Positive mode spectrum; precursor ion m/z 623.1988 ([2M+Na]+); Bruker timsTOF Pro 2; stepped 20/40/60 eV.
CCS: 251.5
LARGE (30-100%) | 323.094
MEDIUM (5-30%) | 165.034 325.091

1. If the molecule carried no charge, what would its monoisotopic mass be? 300.1045
2. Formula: C15H16N4OS
3. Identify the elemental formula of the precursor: C30H32N8NaO2S2+
4. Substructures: thioether, benzene ring
5. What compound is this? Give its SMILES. CCc1nnc(SCc2ncc(-c3ccccc3)o2)n1C
